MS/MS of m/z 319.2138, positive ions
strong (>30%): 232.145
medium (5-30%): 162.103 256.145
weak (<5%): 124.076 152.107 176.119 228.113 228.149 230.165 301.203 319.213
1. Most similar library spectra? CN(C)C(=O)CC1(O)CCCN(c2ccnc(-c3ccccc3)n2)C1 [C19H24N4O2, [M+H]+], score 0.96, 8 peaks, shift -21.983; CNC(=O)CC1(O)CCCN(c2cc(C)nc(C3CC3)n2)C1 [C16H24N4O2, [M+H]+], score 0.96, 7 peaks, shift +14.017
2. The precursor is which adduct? [M+H]+
3. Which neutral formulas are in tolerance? C16H31ClN2O2 (-2.8 ppm), C17H26N4O2 (+3.0 ppm), C12H27ClN8 (+5.7 ppm); 14 CHNOPSFCl formulas within 10 ppm
4. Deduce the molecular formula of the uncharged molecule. C17H26N4O2
5. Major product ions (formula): 256.145 C15H18N3O+, 232.145 C13H18N3O+, 228.149 C14H18N3+, 162.103 C9H12N3+
6. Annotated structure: Cc1cc(N2CCCC(O)(CC(=O)N(C)C)C2)nc(C2CC2)n1
7. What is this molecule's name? 2-[1-(2-cyclopropyl-6-methylpyrimidin-4-yl)-3-hydroxypiperidin-3-yl]-N,N-dimethylacetamide
8. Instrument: Bruker timsTOF Pro 2
9. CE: 40 eV
10. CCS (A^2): 178.9
